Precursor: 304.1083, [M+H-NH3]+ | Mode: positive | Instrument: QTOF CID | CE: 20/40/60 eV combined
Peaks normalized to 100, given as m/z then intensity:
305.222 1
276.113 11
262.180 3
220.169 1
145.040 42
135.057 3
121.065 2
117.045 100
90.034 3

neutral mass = 320.1273
precursor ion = C18H14N3O2+
fragments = 276.113 C17H14N3O+; 145.040 C8H5N2O+; 117.045 C7H5N2+
neutral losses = CO (carbon monoxide) to 276.113
formula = C18H16N4O2
rdbe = 13
groups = amide, benzene ring, pyridine
smiles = NC(=O)C1Cc2ccccc2CN1C(=O)c1ccc2cc[nH]c2n1
